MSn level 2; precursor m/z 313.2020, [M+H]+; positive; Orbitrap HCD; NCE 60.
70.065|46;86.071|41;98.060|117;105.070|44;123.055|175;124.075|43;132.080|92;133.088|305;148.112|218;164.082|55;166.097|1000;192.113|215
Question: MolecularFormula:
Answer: C18H24N4O
Question: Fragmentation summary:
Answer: 192.113 C10H14N3O+; 166.097 C8H12N3O+; 164.082 C8H10N3O+; 148.112 C10H14N+; 133.088 C9H11N+; 132.080 C9H10N+; 123.055 C6H7N2O+; 70.065 C4H8N+
Question: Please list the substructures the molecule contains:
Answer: aniline nitrogen; benzene ring; piperazine; pyrimidine
Question: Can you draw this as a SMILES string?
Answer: Cc1ccc(C)c(N2CCN(c3nc(=O)c(C)c(C)[nH]3)CC2)c1
